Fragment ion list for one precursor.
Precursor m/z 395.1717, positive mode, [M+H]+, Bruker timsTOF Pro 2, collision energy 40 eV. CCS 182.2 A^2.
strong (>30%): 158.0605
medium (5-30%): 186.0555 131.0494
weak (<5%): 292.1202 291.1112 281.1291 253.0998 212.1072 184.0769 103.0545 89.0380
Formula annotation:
C21H22N4O4
What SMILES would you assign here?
COCc1nnc(C23CCC2CCN3C(=O)c2cc3ccccc3c(=O)n2C)o1
